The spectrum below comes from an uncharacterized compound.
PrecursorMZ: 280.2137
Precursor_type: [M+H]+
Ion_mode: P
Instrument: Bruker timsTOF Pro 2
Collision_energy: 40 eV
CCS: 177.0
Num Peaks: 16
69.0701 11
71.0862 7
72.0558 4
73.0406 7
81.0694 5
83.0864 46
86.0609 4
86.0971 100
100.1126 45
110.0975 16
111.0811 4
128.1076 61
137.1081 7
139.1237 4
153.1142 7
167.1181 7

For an [M+H]+ ion, the uncharged species has mass 280.2137 - 1.0073 = 279.2064 Da.
5 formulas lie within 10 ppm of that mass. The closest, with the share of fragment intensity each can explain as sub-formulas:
C14H25N5O +1.8 ppm, 92%
C11H26FN5O2 -2.3 ppm, 85%
C12H30N3O2P -4.1 ppm, 83%
C13H30ClN3O -4.7 ppm, 45%
C13H29NO5 +6.6 ppm, 45%
Final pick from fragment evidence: C14H25N5O, at +1.8 ppm, RDBE 5.
Consistent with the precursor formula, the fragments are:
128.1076 C7H14NO+, loss of C7H12N4
110.0975 C7H12N+, loss of C7H14N4O
100.1126 C6H14N+, loss of C8H12N4O
86.0971 C5H12N+, loss of C9H14N4O
83.0864 C6H11+, loss of C8H15N5O
Taken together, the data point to 2-(5-cyclohexyl-1H-1,2,3,4-tetrazol-1-yl)-N-(pentan-3-yl)acetamide (C14H25N5O; CCC(CC)NC(=O)Cn1nnnc1C1CCCCC1).
